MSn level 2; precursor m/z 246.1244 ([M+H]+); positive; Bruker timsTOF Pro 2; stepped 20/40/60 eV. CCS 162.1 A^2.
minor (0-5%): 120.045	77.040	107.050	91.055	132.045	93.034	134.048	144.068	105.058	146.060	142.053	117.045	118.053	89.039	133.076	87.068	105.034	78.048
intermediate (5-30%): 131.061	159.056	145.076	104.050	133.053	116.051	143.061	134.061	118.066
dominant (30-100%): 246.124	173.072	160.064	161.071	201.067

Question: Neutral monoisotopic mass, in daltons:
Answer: 245.1164
Question: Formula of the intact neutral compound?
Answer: C13H15N3O2
Question: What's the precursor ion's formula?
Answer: C13H16N3O2+
Question: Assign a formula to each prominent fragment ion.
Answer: 201.067 C11H9N2O2+; 173.072 C10H9N2O+; 161.071 C9H9N2O+; 160.064 C9H8N2O+; 159.056 C9H7N2O+; 145.076 C9H9N2+; 131.061 C8H7N2+; 104.050 C7H6N+
Question: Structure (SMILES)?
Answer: CCNC(=O)COc1ccc(-n2cccn2)cc1
